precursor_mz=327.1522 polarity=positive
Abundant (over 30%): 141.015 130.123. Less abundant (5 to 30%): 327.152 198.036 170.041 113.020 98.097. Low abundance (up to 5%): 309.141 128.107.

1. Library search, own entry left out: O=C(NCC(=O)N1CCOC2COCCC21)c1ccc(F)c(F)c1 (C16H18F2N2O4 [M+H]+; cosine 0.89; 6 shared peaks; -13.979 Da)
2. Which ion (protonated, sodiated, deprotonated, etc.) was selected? [M+H]+
3. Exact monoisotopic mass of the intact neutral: 326.1442
4. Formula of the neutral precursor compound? C16H20F2N2O3
5. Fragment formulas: 198.036 C9H6F2NO2+; 170.041 C8H6F2NO+; 141.015 C7H3F2O+; 130.123 C7H16NO+; 113.020 C6H3F2+; 98.097 C6H12N+
6. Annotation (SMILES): COCC1CCCN(C(=O)CNC(=O)c2cc(F)cc(F)c2)C1
7. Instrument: Bruker timsTOF Pro 2
8. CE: stepped 20/40/60 eV
9. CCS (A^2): 173.7
